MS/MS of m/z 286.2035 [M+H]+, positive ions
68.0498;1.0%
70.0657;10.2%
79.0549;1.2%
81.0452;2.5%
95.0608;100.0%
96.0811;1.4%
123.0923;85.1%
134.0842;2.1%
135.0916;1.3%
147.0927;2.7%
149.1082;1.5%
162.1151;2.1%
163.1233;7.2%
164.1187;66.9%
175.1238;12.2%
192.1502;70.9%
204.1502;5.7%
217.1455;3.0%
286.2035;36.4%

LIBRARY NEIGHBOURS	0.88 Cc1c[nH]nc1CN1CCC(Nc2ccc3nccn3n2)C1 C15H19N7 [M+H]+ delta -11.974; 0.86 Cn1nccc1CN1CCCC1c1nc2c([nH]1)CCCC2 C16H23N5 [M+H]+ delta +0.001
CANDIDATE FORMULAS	C16H23N5 (+3.1 ppm), C15H28ClN3 (-3.3 ppm), C10H25F2N5O2 (-4.9 ppm), C15H27NO4 (+7.8 ppm); 6 CHNOPSFCl formulas within 10 ppm
FORMULA	C16H23N5
FRAGMENTS	192.1502 C11H18N3+; 175.1238 C11H15N2+; 164.1187 C9H14N3+; 123.0923 C7H11N2+; 95.0608 C5H7N2+
SMILES	Cc1n[nH]cc1CN1CCCC1c1nc2c([nH]1)CCCC2
NAME	2-{1-[(3-methyl-1H-pyrazol-4-yl)methyl]pyrrolidin-2-yl}-4,5,6,7-tetrahydro-1H-1,3-benzodiazole
INSTRUMENT	Bruker timsTOF Pro 2
COLLISION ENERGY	stepped 20/40/60 eV
CCS	167.4
